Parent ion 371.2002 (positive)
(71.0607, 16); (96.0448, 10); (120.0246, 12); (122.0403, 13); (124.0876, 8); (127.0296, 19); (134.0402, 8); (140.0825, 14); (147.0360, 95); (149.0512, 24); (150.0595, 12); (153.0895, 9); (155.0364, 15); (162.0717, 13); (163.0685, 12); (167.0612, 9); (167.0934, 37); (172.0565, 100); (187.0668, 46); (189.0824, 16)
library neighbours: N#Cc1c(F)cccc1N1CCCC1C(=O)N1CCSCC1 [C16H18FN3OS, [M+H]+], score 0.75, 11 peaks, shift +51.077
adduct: [M+H]+
neutral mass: 370.1917
formula: C19H23FN6O
precursor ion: C19H24FN6O+
fragments: 187.0668 C11H8FN2+; 172.0565 C11H7FN+; 167.0934 C7H11N4O+; 149.0512 C8H6FN2+; 147.0360 C8H4FN2+
smiles: CN(C)c1nc(CN(C)C2CCN(c3cccc(F)c3C#N)C2)cc(=O)[nH]1
instrument: Bruker timsTOF Pro 2
collision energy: 60 eV
ccs: 184.1
